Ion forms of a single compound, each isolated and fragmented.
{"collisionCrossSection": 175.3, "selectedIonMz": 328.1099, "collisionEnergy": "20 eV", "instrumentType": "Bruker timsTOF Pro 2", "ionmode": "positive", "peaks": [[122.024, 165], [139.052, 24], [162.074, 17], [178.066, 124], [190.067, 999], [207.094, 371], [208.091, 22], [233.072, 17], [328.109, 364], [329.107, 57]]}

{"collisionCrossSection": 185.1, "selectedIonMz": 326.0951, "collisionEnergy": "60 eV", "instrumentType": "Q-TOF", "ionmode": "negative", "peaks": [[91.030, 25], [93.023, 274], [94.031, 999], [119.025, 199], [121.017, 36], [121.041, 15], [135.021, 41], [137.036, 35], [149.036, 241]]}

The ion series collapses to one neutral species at 327.1026 from 328.1099 as [M+H]+, 327.1024 from 326.0951 as [M-H]-.
Formula	C17H14FN3O3
Fragments	from the [M+H]+ precursor, 207.094 C11H12FN2O+, 190.067 C11H9FNO+, 178.066 C10H9FNO+, 122.024 C6H4NO2+
Smiles	O=C(NCCc1coc(-c2ccc(F)cc2)n1)c1ccc(O)nc1
